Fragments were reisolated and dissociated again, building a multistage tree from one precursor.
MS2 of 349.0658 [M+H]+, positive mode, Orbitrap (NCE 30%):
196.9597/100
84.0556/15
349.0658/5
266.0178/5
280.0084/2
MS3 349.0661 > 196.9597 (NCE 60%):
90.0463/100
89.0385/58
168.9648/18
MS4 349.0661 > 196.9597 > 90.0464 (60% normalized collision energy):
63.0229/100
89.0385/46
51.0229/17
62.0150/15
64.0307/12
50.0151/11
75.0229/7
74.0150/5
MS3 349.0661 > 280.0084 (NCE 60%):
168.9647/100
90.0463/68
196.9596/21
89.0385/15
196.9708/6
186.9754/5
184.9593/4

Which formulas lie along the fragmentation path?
C15H18BrN4O+ -(C7H12N4)-> C8H6BrO+ -(CBrO)-> C7H6+
1. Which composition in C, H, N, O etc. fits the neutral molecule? C15H17BrN4O
2. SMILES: Cc1ccc(Br)cc1C(=O)N1CCCC1c1nncn1C
